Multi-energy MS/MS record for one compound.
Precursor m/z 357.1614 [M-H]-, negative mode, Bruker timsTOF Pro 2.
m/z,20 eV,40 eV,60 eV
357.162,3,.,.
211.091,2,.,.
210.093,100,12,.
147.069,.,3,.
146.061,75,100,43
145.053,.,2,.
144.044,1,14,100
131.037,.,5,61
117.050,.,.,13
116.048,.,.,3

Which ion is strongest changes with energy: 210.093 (C14H12NO-) at the low end, 144.044 (C9H6NO-) at the high end.
Which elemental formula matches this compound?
C23H22N2O2
In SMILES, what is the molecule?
Cc1cccc(-c2cccc(C(=O)NC3CCCc4[nH]c(=O)ccc43)c2)c1
